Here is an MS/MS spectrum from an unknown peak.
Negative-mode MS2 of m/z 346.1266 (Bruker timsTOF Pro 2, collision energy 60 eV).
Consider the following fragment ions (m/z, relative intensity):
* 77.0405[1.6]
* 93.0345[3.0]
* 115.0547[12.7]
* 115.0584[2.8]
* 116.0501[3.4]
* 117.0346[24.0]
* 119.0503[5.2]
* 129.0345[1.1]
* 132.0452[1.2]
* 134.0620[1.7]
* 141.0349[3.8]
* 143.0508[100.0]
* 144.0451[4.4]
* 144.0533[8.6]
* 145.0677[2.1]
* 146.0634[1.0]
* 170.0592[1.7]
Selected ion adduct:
[M-H]-
Neutral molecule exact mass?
347.1333
Deduce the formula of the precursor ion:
C19H18F2NO3-
What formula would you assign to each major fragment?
144.0451 C9H6NO-; 143.0508 C10H7O-; 119.0503 C8H7O-; 117.0346 C8H5O-; 115.0547 C9H7-
Looking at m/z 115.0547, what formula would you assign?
C9H7-
Going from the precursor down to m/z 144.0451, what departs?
C10H12F2O2
Which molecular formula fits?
C19H19F2NO3
Index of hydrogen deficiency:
10
Notes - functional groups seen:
amide; alcohol; benzene ring
Library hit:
rac-(2R,3R)-2-(difluoromethyl)-N-{[2-(hydroxymethyl)phenyl]methyl}-3,4-dihydro-2H-1-benzopyran-3-carboxamide
Predicted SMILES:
c12ccccc1OC(C(F)F)C(C(=O)NCc1ccccc1CO)C2
